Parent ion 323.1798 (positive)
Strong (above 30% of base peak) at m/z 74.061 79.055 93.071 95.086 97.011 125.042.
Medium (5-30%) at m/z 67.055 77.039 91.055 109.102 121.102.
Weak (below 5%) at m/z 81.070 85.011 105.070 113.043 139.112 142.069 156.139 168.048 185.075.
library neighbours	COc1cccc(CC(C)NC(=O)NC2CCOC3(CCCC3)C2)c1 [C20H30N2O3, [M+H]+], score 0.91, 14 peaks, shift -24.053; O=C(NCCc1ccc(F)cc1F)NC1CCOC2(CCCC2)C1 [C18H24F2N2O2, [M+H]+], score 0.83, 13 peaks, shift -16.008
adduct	[M+H]+
candidate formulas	C16H31ClO2S (-2.5 ppm), C17H26N2O2S (+3.2 ppm), C22H26S (-9.3 ppm); 28 CHNOPSFCl formulas within 10 ppm
formula	C17H26N2O2S
fragments	125.042 C7H9S+; 97.011 C5H5S+; 93.071 C7H9+
smiles	C(NC(=O)NC1CCOC2(CCCC2)C1)C(C)c1ccsc1
instrument	Bruker timsTOF Pro 2
collision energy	40 eV
ccs	173.7
